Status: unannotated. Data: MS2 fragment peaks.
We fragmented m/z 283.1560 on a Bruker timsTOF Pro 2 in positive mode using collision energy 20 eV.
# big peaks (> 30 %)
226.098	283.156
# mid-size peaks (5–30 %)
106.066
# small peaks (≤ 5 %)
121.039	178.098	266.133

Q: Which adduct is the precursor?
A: [M+H]+
Q: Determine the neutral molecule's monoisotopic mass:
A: 282.1481
Q: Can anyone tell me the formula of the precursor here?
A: C16H19N4O+
Q: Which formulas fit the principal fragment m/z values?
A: 226.098 C13H12N3O+; 106.066 C7H8N+
Q: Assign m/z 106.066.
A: C7H8N+
Q: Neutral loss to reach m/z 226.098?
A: C3H7N
Q: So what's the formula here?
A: C16H18N4O
Q: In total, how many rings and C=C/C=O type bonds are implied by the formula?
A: 10
Q: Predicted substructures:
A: amide; pyridine
Q: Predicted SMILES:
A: N(Cc1ccc(C)nc1)c1ccc(C(=O)NCC=C)cn1
Q: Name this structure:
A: 6-{[(6-methylpyridin-3-yl)methyl]amino}-N-(prop-2-en-1-yl)pyridine-3-carboxamide
